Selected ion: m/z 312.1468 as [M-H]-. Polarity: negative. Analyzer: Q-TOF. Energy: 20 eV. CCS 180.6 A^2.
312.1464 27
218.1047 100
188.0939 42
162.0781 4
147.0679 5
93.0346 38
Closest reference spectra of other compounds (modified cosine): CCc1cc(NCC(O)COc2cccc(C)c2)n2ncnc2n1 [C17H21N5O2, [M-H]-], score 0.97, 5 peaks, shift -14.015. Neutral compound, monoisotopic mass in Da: 313.1539. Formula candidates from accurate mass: C16H19N5O2 (+0.6 ppm), C11H22F3N5S (-2.3 ppm), C12H27NO6S (-5.9 ppm); 25 CHNOPSFCl formulas within 10 ppm. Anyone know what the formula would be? C16H19N5O2. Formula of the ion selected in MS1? C16H18N5O2-. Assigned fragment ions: 218.1047 C10H12N5O-, 188.0939 C9H10N5-, 162.0781 C7H8N5-, 147.0679 C7H7N4-, 93.0346 C6H5O-. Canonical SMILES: CCc1cc(NCC(O)COc2ccccc2)n2ncnc2n1.
